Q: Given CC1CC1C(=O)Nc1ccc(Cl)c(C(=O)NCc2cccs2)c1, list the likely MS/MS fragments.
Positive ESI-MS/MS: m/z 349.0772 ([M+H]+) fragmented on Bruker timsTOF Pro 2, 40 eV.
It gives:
strong (>30%): 97.0108 [C5H5S+] 236.0479 [C12H11ClNO2+]
medium (5-30%): 154.0063 [C7H5ClNO+] 208.0528 [C11H11ClNO+]
weak (<5%): 83.0491 [C5H7O+] 179.9853 [C8H3ClNO2+] 100.0756 [C5H10NO+]
Collision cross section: 185.3
